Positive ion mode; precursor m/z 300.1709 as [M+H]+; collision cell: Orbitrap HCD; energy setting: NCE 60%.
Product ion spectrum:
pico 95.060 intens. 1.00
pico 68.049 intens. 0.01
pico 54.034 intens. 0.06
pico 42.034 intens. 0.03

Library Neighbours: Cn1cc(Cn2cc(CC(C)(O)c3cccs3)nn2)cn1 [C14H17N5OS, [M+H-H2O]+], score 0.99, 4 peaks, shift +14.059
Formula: C17H21N3O2
Smiles: Cn1cc(CNCC2CCCc3ccc(C(=O)O)cc32)cn1
